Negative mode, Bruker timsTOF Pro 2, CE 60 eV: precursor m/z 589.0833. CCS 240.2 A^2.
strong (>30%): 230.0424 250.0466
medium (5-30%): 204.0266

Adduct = [2M-H]-
Formula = C14H8F3NO3
Fragments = 230.0424 C13H6F2NO-
Rdbe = 10
Smiles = O=C(O)c1cccc(C(=O)Nc2cc(F)c(F)cc2F)c1
Name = 3-[(2,4,5-trifluorophenyl)carbamoyl]benzoic acid
